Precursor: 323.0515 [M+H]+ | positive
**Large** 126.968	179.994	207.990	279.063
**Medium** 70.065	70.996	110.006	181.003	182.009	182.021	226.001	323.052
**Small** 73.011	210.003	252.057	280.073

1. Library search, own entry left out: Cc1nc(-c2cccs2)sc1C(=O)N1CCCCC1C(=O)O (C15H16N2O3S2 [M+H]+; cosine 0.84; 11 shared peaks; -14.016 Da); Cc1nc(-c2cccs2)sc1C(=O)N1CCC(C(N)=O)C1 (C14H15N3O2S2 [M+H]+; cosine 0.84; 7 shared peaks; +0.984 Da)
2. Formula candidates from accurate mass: C14H14N2O3S2 (-1.1 ppm), C9H6F4N6O3 (+1.5 ppm), C7H20ClN4O2PS2 (-3.6 ppm), C22H7FO2 (+3.8 ppm), C9H20FO5PS2 (-9.8 ppm); 98 CHNOPSFCl formulas within 10 ppm
3. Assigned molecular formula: C14H14N2O3S2
4. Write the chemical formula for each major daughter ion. 279.063 C13H15N2OS2+, 207.990 C9H6NOS2+, 179.994 C8H6NS2+
5. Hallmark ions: 70.065 = pyrrolinium (proline/pyrrolidine immonium)
6. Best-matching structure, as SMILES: Cc1nc(-c2cccs2)sc1C(=O)N1CCCC1C(=O)O
7. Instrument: Bruker timsTOF Pro 2
8. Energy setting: 40 eV
9. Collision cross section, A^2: 243.3
